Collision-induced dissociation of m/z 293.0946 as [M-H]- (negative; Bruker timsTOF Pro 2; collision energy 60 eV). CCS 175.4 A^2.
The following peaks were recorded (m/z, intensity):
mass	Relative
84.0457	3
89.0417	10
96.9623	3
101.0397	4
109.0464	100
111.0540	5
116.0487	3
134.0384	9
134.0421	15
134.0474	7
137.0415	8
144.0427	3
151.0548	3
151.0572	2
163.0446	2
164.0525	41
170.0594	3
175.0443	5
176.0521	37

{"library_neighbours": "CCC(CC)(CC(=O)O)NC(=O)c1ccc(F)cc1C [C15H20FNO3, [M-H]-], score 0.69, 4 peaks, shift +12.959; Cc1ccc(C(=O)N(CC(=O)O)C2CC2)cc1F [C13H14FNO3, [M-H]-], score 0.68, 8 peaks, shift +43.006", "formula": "C14H15FN2O4", "fragments": "176.0521 C10H7FNO-, 164.0525 C9H7FNO-, 109.0464 C7H6F-", "groups": "carboxylic acid, amide, benzene ring, piperazine, aryl fluoride", "smiles": "Cc1cc(C(=O)N2CCN(C(=O)C(=O)O)CC2)ccc1F"}
